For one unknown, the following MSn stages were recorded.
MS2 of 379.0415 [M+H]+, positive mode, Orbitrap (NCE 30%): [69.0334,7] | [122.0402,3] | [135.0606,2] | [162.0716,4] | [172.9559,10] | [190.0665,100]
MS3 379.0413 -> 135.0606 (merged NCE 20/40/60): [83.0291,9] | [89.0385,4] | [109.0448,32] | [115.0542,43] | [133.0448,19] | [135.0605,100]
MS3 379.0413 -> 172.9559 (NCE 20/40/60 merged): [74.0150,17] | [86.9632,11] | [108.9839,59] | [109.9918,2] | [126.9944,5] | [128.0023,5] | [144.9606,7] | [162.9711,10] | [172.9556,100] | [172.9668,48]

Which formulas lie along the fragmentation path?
C18H14Cl2FN2O2+ -(C11H11FN2O)-> C7H3Cl2O+
State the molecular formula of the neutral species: C18H13Cl2FN2O2
Compound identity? 2,3-dichloro-N-{2-[2-(4-fluorophenyl)-1,3-oxazol-4-yl]ethyl}benzamide
Structure, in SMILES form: O=C(NCCc1coc(-c2ccc(F)cc2)n1)c1cccc(Cl)c1Cl
